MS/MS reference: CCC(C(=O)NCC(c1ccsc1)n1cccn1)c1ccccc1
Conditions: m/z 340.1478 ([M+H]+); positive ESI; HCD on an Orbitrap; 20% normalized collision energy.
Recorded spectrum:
strong (>30%): 272.110 126.037 119.085
weak (<5%): 91.054
